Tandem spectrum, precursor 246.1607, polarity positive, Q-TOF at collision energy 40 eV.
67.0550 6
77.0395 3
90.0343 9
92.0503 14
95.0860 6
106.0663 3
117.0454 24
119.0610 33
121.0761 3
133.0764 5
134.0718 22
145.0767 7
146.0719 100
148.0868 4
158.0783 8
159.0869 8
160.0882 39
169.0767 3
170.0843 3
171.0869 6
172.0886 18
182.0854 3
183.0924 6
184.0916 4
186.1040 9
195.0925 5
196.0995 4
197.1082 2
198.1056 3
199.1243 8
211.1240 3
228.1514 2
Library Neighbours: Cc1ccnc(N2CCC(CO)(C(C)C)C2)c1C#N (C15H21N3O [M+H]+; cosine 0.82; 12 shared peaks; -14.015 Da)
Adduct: [M+H]+
Formula: C14H19N3O
Fragments: 160.0882 C9H10N3+; 146.0719 C8H8N3+; 119.0610 C7H7N2+
Rdbe: 7
Smiles: C(O)C1CCCCN(c2nc(C)ccc2C#N)C1
